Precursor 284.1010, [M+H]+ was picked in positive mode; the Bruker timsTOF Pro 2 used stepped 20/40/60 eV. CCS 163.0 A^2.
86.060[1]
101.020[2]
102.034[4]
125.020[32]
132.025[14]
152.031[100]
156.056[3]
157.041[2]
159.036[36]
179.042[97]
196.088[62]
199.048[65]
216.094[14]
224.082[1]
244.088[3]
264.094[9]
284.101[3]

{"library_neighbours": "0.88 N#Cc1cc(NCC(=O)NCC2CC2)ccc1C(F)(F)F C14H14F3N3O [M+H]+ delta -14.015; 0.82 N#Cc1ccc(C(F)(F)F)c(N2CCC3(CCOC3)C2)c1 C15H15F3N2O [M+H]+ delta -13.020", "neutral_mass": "283.0932", "formula": "C13H12F3N3O", "smiles": "C=CCNC(=O)CNc1ccc(C(F)(F)F)c(C#N)c1"}
